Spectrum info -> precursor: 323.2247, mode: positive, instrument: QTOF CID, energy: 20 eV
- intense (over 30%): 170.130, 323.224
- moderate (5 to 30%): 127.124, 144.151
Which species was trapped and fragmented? [M+H]+
Monoisotopic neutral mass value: 322.2169
Neutral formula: C17H27FN4O
What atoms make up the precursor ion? C17H28FN4O+
Fragment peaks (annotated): 170.130 C8H16N3O+, 144.151 C7H18N3+, 127.124 C7H15N2+
Number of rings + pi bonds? 6
Output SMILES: Cc1cc(F)ccc1CCNC(=O)NCC1CN(C)CCN1C
What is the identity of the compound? 3-[(1,4-dimethylpiperazin-2-yl)methyl]-1-[2-(4-fluoro-2-methylphenyl)ethyl]urea
